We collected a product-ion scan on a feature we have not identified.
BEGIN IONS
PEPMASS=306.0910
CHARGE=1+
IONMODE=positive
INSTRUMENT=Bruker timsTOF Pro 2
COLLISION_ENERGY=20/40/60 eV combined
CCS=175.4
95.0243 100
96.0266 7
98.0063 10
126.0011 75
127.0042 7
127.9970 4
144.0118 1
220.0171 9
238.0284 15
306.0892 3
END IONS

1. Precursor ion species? [M+H]+
2. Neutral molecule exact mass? 305.0834
3. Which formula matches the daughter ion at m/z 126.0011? C5H4NOS+
4. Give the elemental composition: C14H15N3O3S
5. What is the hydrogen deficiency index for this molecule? 9
6. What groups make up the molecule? carboxylic acid, amide, thiophene, pyrazole
7. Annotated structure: O=C(O)c1csc(NC(=O)c2ccnn2CC2CCC2)c1
